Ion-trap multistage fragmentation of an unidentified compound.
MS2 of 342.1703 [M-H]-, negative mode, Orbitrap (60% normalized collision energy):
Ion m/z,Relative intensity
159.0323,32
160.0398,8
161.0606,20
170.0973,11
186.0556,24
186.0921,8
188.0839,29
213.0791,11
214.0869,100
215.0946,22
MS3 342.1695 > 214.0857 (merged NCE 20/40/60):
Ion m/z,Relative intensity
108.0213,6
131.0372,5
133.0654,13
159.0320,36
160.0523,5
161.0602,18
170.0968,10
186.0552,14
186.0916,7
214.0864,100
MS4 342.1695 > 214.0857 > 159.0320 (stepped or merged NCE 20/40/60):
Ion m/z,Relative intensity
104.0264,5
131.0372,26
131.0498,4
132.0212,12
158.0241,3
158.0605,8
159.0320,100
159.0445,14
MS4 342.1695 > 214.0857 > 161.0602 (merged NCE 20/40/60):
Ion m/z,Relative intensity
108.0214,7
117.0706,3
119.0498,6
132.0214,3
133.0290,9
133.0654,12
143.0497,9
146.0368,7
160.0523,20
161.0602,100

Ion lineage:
C20H24NO4- -(C7H12O2)-> C13H12NO2- -(C4H7)-> C9H5NO2-
C20H24NO4- -(C7H12O2)-> C13H12NO2- -(C3H3N)-> C10H9O2-
1. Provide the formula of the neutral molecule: C20H25NO4
2. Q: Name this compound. Cilomilast
3. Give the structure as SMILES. COc1ccc(C2(C#N)CCC(C(=O)O)CC2)cc1OC1CCCC1
